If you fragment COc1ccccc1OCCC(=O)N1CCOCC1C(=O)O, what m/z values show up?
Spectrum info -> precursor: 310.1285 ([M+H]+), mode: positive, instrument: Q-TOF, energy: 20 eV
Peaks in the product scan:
86.0606, 188; 130.0506, 65; 132.0664, 999; 137.0608, 48; 140.0714, 34; 179.0714, 555; 186.0771, 769; 264.1239, 296; 292.1184, 77; 310.1291, 266
